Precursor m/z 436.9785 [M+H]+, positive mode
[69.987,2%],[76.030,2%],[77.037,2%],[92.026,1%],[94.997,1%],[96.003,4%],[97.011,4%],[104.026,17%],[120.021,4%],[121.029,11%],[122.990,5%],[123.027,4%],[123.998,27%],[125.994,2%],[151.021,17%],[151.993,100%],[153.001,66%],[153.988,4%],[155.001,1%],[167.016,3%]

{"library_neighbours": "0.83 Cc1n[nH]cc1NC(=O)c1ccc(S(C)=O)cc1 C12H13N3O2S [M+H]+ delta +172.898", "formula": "C15H12BrF3N2O3S", "fragments": "151.021 C8H7OS+, 122.990 C6H3OS+, 104.026 C7H4O+", "rdbe": "9", "name": "N-[5-bromo-2-(2,2,2-trifluoroethoxy)pyridin-3-yl]-4-methanesulfinylbenzamide", "smiles": "CS(=O)c1ccc(C(=O)Nc2cc(Br)cnc2OCC(F)(F)F)cc1", "instrument": "Bruker timsTOF Pro 2", "collision_energy": "60 eV", "ccs": "198.1"}
